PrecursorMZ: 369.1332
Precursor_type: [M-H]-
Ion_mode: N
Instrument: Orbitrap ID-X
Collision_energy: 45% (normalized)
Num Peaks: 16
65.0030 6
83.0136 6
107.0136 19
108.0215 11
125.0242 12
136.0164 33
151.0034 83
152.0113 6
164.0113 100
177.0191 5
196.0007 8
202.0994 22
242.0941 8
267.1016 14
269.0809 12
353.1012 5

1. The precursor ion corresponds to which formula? C21H21O6-
2. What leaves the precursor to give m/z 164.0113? C13H17O2
3. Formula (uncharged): C21H22O6
4. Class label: Flavans
5. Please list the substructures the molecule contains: ketone, phenol, methoxy, benzene ring, prenyl
6. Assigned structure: COc1cc(C2CC(=O)c3c(O)cc(O)cc3O2)cc(CC=C(C)C)c1O
7. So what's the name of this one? 5'-Prenylhomoeriodictyol
8. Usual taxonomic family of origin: Fabaceae
